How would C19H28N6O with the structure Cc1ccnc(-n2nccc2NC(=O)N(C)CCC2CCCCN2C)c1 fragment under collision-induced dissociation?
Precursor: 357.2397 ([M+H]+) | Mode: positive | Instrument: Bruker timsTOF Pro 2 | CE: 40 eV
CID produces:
92.0504 (5), 98.0974 (3), 126.1286 (10), 145.0767 (2), 157.1707 (4), 201.0774 (100)
Collision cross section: 189.3
